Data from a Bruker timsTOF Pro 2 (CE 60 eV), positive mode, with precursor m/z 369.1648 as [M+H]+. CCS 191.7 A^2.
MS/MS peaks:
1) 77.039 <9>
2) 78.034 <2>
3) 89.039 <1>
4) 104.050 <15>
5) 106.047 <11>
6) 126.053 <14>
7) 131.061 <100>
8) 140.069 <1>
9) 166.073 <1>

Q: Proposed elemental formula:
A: C16H19F3N6O
Q: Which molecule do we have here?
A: 1-[3-methyl-4-(2,2,2-trifluoroethyl)piperazin-1-yl]-2-[4-(1H-1,2,3,4-tetrazol-1-yl)phenyl]ethan-1-one
Q: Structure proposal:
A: CC1CN(C(=O)Cc2ccc(-n3cnnn3)cc2)CCN1CC(F)(F)F
